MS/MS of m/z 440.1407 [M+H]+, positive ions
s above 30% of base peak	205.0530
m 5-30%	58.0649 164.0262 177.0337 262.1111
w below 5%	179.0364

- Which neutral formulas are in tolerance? C11H28ClFN7O4PS (+0.1 ppm), C23H23Cl2N5 (+0.8 ppm), C15H29ClF2NO7P (-0.9 ppm), C23H25ClF3NS (-3.2 ppm), C13H22F5N5O4S (+4.9 ppm); 120 CHNOPSFCl formulas within 5 ppm
- Which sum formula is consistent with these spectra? C23H23Cl2N5
- Top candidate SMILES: CN(CCNc1ccnc2cc(Cl)ccc12)CCNc1ccnc2cc(Cl)ccc12
- Instrument: Orbitrap ID-X
- Energy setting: 45% (normalized)
